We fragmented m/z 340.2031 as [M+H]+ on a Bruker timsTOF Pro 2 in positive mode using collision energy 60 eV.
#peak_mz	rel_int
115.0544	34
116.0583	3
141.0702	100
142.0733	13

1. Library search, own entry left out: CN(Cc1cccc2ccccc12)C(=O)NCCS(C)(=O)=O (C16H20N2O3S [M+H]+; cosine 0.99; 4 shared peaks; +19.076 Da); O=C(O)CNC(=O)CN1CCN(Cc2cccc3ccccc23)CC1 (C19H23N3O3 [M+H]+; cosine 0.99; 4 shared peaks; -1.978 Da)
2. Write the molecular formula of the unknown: C20H25N3O2
3. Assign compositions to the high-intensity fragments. 141.0702 C11H9+
4. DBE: 10
5. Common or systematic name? N-(1-{4-[(naphthalen-1-yl)methyl]piperazin-1-yl}-1-oxopropan-2-yl)acetamide
6. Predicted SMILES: CC(=O)NC(C)C(=O)N1CCN(Cc2cccc3ccccc23)CC1
